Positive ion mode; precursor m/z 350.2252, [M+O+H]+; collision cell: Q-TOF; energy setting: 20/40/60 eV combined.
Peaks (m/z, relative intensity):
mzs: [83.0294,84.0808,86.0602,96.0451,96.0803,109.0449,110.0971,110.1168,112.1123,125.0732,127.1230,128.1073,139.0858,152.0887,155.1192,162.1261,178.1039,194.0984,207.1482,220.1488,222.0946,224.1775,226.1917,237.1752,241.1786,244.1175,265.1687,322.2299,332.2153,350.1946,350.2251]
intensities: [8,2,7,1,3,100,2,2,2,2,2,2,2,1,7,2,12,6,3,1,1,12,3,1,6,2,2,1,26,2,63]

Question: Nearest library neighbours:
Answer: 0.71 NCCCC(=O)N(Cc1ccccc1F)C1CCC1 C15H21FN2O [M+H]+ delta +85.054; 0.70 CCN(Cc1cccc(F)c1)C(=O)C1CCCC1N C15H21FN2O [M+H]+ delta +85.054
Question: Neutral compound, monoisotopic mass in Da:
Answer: 333.2216
Question: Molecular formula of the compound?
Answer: C19H28FN3O
Question: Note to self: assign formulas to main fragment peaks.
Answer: 332.2153 C19H27FN3O+; 178.1039 C11H13FN+; 109.0449 C7H6F+
Question: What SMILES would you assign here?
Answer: C1CCN(C(=O)C2CCCN2Cc2ccc(F)cc2)CC1C(C)N
